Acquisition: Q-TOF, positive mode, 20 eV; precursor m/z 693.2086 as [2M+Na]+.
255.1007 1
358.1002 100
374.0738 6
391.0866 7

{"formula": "C16H18FN3O2S"}
